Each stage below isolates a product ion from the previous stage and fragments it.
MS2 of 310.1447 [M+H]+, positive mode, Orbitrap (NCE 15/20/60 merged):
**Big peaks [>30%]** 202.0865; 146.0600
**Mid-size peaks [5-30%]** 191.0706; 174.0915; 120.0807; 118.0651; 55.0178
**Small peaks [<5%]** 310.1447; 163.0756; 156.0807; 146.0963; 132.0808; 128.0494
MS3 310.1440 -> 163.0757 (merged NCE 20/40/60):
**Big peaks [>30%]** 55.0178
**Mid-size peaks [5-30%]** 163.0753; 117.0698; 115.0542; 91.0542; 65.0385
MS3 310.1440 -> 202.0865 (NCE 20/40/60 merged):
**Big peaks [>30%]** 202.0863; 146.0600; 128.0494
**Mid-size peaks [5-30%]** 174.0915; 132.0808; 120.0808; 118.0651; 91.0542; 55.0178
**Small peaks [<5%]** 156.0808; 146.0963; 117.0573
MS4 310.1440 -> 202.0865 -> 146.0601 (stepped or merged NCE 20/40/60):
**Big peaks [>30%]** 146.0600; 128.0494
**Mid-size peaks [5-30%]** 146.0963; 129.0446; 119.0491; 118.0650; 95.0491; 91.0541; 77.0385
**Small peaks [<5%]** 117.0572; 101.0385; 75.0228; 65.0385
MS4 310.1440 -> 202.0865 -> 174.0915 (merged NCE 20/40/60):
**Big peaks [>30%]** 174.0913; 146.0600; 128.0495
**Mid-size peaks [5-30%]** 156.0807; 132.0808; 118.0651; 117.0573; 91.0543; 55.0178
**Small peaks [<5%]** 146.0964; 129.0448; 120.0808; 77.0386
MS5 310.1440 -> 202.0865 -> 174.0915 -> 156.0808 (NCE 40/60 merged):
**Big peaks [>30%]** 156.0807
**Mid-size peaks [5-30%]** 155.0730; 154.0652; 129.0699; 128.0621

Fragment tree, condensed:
C19H20NO3+ -(C9H9NO)-> C10H11O2+
C19H20NO3+ -(C7H8O)-> C12H12NO2+ -(C3H4O)-> C9H8NO+
C19H20NO3+ -(C7H8O)-> C12H12NO2+ -(CO)-> C11H12NO+ -(H2O)-> C11H10N+
1. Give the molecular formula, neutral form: C19H19NO3
2. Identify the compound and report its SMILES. Cc1ccc(OC(=O)CCC(=O)N2CCc3ccccc32)cc1
3. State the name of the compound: 4-methylphenyl 4-(2,3-dihydro-1H-indol-1-yl)-4-oxobutanoate
